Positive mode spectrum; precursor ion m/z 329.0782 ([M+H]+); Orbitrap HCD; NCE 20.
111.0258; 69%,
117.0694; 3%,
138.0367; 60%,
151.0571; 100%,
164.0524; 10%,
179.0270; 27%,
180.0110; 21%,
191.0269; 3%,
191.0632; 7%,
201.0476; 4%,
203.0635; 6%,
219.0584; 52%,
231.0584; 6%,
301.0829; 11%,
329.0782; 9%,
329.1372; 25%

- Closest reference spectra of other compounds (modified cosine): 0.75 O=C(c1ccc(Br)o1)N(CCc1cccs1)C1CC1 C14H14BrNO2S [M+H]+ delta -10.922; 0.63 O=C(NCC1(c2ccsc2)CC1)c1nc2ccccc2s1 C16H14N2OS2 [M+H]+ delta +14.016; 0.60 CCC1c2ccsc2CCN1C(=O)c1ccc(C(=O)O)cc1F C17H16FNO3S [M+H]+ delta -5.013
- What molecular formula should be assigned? C17H16N2OS2
- Precursor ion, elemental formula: C17H17N2OS2+
- What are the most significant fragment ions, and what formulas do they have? 301.0829 C16H17N2S2+, 219.0584 C11H11N2OS+, 191.0632 C10H11N2S+, 179.0270 C8H7N2OS+, 164.0524 C9H10NS+, 151.0571 C9H11S+, 138.0367 C7H8NS+, 111.0258 C6H7S+
- RDBE: 11
- Which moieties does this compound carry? amide, benzene ring, thiophene, thiazole
- Inferred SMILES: O=C(c1nc2ccccc2s1)N(CCc1cccs1)C1CC1
